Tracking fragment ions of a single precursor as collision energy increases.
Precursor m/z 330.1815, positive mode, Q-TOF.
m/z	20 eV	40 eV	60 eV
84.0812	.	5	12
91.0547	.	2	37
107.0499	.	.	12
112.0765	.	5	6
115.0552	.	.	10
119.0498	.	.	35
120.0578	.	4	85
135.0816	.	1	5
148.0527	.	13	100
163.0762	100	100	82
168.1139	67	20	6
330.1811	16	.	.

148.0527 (C7H6N3O+) becomes the base peak at high energy, while 163.0762 (C10H11O2+) holds that role at low energy.
Precursor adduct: [M+H]+. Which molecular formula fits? C18H23N3O3. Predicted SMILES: Cc1noc(C2CCN(C(=O)c3ccc(C(C)C)cc3O)CC2)n1.
